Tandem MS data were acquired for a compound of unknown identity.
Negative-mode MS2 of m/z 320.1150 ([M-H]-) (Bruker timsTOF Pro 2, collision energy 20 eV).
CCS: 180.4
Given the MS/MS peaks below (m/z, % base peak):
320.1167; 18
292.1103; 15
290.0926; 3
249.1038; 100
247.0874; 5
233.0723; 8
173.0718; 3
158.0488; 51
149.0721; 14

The [M-H]- assignment implies a neutral mass of 320.1150 + 1.0073 = 321.1223 Da.
With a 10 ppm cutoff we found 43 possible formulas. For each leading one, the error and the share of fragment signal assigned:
C17H15N5O2 -0.9 ppm, 100%
C12H15F4N5O +3.1 ppm, 100%
C14H16FN5O3 -4.5 ppm, 98%
C11H20ClN5O4 +5.9 ppm, 98%
Fragment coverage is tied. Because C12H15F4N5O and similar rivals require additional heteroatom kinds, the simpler C17H15N5O2 is chosen (-0.9 ppm; RDBE 13).
Annotated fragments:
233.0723 C15H9N2O-, loss of C2H5N3O
149.0721 C8H9N2O-, loss of C9H5N3O
Assign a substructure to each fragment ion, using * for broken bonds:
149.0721 *Nc1ccc(CC(N)=O)cc1
Note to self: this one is NC(=O)Cc1ccc(NC(=O)c2ccccc2-n2ccnn2)cc1, C17H15N5O2.
